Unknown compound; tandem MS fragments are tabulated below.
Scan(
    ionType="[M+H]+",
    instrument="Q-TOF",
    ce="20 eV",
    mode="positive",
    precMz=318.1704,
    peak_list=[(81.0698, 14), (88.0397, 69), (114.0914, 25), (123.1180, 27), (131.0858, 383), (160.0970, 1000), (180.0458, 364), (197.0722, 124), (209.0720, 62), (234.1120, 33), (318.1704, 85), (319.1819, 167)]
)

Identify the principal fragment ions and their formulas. 234.1120 C13H16NO3+; 180.0458 C12H6NO+; 160.0970 C7H14NO3+; 131.0858 C10H11+; 88.0397 C3H6NO2+. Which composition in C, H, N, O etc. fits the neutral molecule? C18H23NO4. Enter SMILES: O=C(O)CN(C(=O)Cc1ccc2c(c1)CCC2)C1CCOCC1. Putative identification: 2-[2-(2,3-dihydro-1H-inden-5-yl)-N-(oxan-4-yl)acetamido]acetic acid.
